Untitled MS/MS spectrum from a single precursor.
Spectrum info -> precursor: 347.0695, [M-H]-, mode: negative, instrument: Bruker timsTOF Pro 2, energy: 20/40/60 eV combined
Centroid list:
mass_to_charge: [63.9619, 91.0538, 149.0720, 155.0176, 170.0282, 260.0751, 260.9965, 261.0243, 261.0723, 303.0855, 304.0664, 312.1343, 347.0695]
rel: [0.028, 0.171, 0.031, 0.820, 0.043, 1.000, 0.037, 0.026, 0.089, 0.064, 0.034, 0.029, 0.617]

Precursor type [M-H]-; M(neutral) = 347.0695 + 1.0073 = 348.0768 Da.
113 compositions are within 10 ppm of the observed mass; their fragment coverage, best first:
C16H16N2O5S -3.5 ppm, 92%
C14H18F2N2O2S2 -2.9 ppm, 90%
C9H21N2O8PS +3.3 ppm, 90%
Assigned: C16H16N2O5S; ppm error -3.5; rings + double bonds 10.
Fragment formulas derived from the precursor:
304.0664 C15H14NO4S-, loss of isocyanic acid (CHNO)
261.0723 C13H13N2O2S-, loss of C3H2O3
260.0751 C14H14NO2S-, loss of C2HNO3
170.0282 C7H8NO2S-, loss of C9H7NO3
155.0176 C7H7O2S-, loss of C9H8N2O3
149.0720 C8H9N2O-, loss of C8H6O4S
91.0538 C7H7-, loss of C9H8N2O5S
Q: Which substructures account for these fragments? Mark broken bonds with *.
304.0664 *C(NS(=O)(=O)c1cccc(C(=O)O)c1C)c1ccccc1
260.0751 *c1cccc(S(=O)(=O)NC(*)c2ccccc2)c1C
155.0176 *c1cccc(S(*)(=O)=O)c1C
149.0720 *NC(C(N)=O)c1ccccc1
It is 3-{[carbamoyl(phenyl)methyl]sulfamoyl}-2-methylbenzoic acid, C16H16N2O5S; SMILES string Cc1c(C(=O)O)cccc1S(=O)(=O)NC(C(N)=O)c1ccccc1.
